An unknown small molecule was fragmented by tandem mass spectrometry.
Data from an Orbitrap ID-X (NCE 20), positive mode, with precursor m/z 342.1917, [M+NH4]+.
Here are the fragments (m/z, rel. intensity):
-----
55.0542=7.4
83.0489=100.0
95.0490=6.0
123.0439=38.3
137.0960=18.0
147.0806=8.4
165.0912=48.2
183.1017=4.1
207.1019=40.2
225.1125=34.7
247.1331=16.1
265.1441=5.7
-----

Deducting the [M+NH4]+ adduct from the precursor gives 342.1917 - 18.0338 = 324.1579 Da.
Against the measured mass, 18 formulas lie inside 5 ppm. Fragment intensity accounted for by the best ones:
C17H24O6 +1.8 ppm, 95%
C18H20N4O2 -2.3 ppm, 69%
C11H25N4O5P +5.0 ppm, 62%
Under C17H24O6, m/z 207.1019 reads as C12H15O3+; under C18H20N4O2 it has no valid formula.
Top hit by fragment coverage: C17H24O6 [+1.8 ppm, RDBE 6]
Subformula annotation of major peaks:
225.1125 C12H17O4+, loss of C5H11NO2
207.1019 C12H15O3+, loss of C5H13NO3
165.0912 C10H13O2+, loss of C7H15NO4
123.0439 C7H7O2+, loss of C10H21NO4
83.0489 C5H7O+, loss of C12H21NO5
Fragments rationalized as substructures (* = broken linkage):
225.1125 *C1C=C(CO)C(=O)C(OC(C)=O)C1C(C)C
207.1019 *CC1=CC(*)C(C(C)C)C(OC(C)=O)C1=O
165.0912 *C1C=C(CO)C(=O)C(*)C1C(C)C
83.0489 *C(=O)C(C)=CC
Assign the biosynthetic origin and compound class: Terpenoids / Sesquiterpenoids / Germacrane sesquiterpenoids
Conclusion: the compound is CC(=O)OC1C(=O)C(CO)=CC(OC(=O)C(C)=CC)C1C(C)C, formula C17H24O6.
